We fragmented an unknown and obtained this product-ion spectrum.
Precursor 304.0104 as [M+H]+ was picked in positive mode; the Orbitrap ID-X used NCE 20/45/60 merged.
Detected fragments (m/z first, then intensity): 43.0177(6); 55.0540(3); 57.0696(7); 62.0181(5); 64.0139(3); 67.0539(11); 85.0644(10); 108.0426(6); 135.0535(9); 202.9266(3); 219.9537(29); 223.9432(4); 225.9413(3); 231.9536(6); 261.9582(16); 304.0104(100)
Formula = C10H14BrN3OS
Smiles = CSc1ncc(Br)c(NCC2CCCO2)n1
